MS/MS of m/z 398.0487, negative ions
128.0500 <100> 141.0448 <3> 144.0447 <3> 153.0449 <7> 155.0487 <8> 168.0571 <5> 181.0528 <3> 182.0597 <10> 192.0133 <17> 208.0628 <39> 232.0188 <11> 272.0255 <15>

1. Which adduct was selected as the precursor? [M-H]-
2. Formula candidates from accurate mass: C18H14ClN5O2S (+0.8 ppm), C14H12F6N3O2P (-2.9 ppm), C16H19ClN3O3PS (-3.4 ppm), C18H13N3O6S (+8.7 ppm), C9H17Cl2F2N5O6 (+9.0 ppm); 204 CHNOPSFCl formulas within 10 ppm
3. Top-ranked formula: C18H14ClN5O2S
4. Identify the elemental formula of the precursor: C18H13ClN5O2S-
5. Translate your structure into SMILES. O=S(=O)(Nc1ncn(Cc2ccc(Cl)cc2)n1)c1cnc2ccccc2c1
6. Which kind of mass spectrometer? Bruker timsTOF Pro 2
7. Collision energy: 60 eV
8. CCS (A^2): 189.4
